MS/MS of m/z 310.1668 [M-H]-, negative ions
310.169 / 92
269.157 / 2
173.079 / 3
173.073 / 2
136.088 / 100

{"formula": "C17H21N5O", "fragments": "136.088 C7H10N3-", "smiles": "C(C)c1nc(C)cc(NC2CC(=O)N(C)C2c2cccnc2)n1", "instrument": "Bruker timsTOF Pro 2", "collision_energy": "20 eV", "ccs": "178.4"}
